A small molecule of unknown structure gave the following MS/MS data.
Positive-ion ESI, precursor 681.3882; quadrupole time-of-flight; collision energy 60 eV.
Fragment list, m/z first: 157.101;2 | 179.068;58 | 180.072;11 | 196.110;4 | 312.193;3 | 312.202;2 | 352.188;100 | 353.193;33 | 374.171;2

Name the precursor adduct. [2M+Na]+
Which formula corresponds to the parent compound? C20H27NO3
Connectivity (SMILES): CC(C)CC(CC(=O)O)C(=O)N1CC2CC(c3ccccc3)C2C1
